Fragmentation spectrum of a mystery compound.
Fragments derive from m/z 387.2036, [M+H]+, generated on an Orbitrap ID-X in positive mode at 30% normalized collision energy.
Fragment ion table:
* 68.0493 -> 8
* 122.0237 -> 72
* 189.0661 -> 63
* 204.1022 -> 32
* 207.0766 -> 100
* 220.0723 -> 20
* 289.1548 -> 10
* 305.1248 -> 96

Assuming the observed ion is [M+H]+, M is 387.2036 - 1.0073 = 386.1963 Da.
5 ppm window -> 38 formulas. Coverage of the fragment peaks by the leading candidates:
C13H26N10O2S +0.6 ppm, 100%
C20H26N4O4 +2.4 ppm, 100%
C15H27ClN8O2 +4.6 ppm, 84%
Result: C20H26N4O4 (+2.4 ppm, RDBE 10). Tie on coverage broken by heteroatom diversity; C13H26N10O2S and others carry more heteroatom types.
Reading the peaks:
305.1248 C14H17N4O4+, loss of C6H10
289.1548 C16H21N2O3+, loss of C4H6N2O
207.0766 C10H11N2O3+, loss of C10H16N2O
204.1022 C12H14NO2+, loss of C8H13N3O2
189.0661 C10H9N2O2+, loss of C10H18N2O2
122.0237 C6H4NO2+, loss of C14H23N3O2
68.0493 C4H6N+, loss of C16H21N3O4
Give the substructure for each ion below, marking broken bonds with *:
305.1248 *Oc1cc(C(=O)N2CC(O)CC2c2nnc(CC)o2)ccn1
289.1548 *C1CC(O)CN1C(=O)c1ccnc(OC2CCCCC2)c1
207.0766 *Oc1cc(C(=O)N2CC(O)CC2*)ccn1
204.1022 *C(=O)c1ccnc(OC2CCCCC2)c1
Confirmed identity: (3R,5R)-1-[2-(cyclohexyloxy)pyridine-4-carbonyl]-5-(5-ethyl-1,3,4-oxadiazol-2-yl)pyrrolidin-3-ol, C20H26N4O4, CCc1nnc(C2CC(O)CN2C(=O)c2ccnc(OC3CCCCC3)c2)o1
